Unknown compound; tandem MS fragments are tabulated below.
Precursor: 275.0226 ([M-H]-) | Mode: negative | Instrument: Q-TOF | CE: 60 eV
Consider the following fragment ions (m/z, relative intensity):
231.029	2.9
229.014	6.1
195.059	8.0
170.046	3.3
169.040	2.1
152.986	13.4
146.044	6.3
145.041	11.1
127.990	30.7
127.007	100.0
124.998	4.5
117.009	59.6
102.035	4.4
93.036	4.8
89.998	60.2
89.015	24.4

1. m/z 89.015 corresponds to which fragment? C5HN2-
2. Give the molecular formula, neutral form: C13H9ClN2O3
3. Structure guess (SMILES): O=C(O)c1ccccc1C(=O)Nc1ccc(Cl)cn1
4. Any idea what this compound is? 2-[(5-chloropyridin-2-yl)carbamoyl]benzoic acid
